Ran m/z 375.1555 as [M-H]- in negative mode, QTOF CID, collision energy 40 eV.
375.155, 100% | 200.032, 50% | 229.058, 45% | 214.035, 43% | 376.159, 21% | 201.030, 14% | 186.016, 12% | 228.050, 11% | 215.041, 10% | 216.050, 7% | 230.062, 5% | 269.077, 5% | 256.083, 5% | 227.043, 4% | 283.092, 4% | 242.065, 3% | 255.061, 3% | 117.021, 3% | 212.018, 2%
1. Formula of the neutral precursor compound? C18H19F3N6
2. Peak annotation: 283.092 C11H10F3N6-, 269.077 C10H8F3N6-, 256.083 C10H9F3N5-, 255.061 C9H6F3N6-, 242.065 C9H7F3N5-, 228.050 C8H5F3N5-, 216.050 C7H5F3N5-, 214.035 C7H3F3N5-
3. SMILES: FC(F)(F)c1nc(N2CCCN(Cc3ccccc3)CC2)c2nc[nH]c2n1
